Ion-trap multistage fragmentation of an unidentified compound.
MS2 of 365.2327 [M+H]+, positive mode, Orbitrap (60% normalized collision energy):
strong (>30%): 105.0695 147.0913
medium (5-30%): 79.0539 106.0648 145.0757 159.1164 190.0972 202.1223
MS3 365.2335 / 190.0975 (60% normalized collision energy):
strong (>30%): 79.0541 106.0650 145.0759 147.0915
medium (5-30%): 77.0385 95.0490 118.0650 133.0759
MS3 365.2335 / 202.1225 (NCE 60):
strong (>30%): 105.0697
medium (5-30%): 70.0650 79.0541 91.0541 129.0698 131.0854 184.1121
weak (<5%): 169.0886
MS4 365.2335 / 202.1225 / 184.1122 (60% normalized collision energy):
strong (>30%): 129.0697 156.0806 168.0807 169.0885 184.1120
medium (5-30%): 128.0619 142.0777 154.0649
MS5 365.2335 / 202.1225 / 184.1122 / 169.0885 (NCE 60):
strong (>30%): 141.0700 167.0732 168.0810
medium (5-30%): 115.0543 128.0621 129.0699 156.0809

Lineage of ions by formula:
C22H29N4O+, minus C12H17N gives C10H12N3O+
C22H29N4O+, minus C9H13N3 gives C13H16NO+, minus H2O gives C13H14N+, minus CH3 gives C12H11N+
Question: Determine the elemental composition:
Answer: C22H28N4O
Question: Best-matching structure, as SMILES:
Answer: Cc1ccc(CC2CCCN2C(=O)NC2CCCc3nc(C)ncc32)cc1
